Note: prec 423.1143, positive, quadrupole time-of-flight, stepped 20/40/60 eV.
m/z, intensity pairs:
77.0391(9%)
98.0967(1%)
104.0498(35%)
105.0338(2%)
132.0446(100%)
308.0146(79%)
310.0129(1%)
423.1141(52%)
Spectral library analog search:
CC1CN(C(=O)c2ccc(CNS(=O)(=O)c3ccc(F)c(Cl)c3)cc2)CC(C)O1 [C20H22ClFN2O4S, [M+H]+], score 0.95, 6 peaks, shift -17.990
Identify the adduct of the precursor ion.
[M+H]+
Elemental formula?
C20H23ClN2O4S
Q: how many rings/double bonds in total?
10
Substructure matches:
amide, sulfonamide, benzene ring, morpholine, aryl chloride
What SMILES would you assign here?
CC1CN(C(=O)c2ccc(CNS(=O)(=O)c3cccc(Cl)c3)cc2)CC(C)O1
